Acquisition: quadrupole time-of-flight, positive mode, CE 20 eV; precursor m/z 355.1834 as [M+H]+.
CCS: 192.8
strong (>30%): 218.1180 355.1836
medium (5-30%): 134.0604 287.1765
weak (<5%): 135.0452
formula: C18H24F2N2O3
fragments: 218.1180 C13H16NO2+; 134.0604 C8H8NO+
name: N-{4-[(3S)-3-(difluoromethoxy)pyrrolidine-1-carbonyl]-2-methylphenyl}-3-methylbutanamide
smiles: Cc1cc(C(=O)N2CCC(OC(F)F)C2)ccc1NC(=O)CC(C)C
